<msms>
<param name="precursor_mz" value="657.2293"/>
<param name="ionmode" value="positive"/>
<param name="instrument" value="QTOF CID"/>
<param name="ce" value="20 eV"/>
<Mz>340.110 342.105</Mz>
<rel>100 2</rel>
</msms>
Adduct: [2M+Na]+
Formula: C16H19N3O2S
Precursor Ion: C32H38N6NaO4S2+
